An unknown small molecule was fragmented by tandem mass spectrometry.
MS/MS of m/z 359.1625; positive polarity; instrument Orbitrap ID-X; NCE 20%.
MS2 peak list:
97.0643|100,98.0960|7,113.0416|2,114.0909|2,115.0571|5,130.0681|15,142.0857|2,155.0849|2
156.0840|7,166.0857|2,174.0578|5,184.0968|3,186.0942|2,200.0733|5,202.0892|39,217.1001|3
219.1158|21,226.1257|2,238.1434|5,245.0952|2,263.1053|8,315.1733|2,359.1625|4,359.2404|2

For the [M+H]+ case the neutral comes to 359.1625 - 1.0073 = 358.1552 Da.
Candidate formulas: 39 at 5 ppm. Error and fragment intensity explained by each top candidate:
C10H27N6O4PS 0.0 ppm, 98%
C14H28F2N2O2S2 -2.2 ppm, 96%
C16H26N2O5S -2.8 ppm, 99%
Formula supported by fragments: C16H26N2O5S, -2.8 ppm, RDBE 5.
Fragment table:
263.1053 C10H19N2O4S+, loss of C6H8O
219.1158 C9H19N2O2S+, loss of C7H8O3
202.0892 C9H16NO2S+, loss of C7H11NO3
156.0840 C8H14NS+, loss of C8H13NO5
130.0681 C6H12NS+, loss of C10H15NO5
98.0960 C6H12N+, loss of C10H15NO5S
97.0643 C6H9O+, loss of C10H18N2O4S
Fragment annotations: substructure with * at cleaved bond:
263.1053 *NC(=CCCCCSCC(N)C(=O)O)C(=O)O
130.0681 *CCCCSCC(*)N
97.0643 *C(=O)C1CC1(C)C
What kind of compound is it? Amino acids, peptides, and analogues
The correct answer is Cilastatin, C16H26N2O5S, SMILES CC1(C)CC1C(=O)NC(=CCCCCSCC(N)C(=O)O)C(=O)O.
